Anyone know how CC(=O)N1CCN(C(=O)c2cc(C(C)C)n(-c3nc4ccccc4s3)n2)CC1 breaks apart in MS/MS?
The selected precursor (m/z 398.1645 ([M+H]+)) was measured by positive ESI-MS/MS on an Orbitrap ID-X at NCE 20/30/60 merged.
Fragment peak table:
mz:398.1644; intensity:100; label:C20H24N5O2S+
mz:288.0802; intensity:99
mz:356.1535; intensity:68; label:C18H22N5OS+
mz:242.0747; intensity:23; label:C13H12N3S+
mz:202.0558; intensity:18
mz:201.0480; intensity:14
mz:270.0698; intensity:13; label:C14H12N3OS+
mz:215.0638; intensity:9
mz:200.0275; intensity:8; label:C10H6N3S+
mz:175.0322; intensity:8
mz:313.1120; intensity:7; label:C16H17N4OS+
mz:124.0211; intensity:6
